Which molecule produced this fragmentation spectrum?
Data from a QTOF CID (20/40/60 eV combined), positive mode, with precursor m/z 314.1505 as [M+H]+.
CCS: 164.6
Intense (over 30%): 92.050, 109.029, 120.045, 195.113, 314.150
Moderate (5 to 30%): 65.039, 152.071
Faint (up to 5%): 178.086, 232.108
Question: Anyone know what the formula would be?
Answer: C17H19N3O3
Question: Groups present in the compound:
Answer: amide; pyridine; piperazine; furan
Question: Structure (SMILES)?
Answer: n1ccccc1CC(=O)N1CCN(C(=O)c2ccc(C)o2)CC1
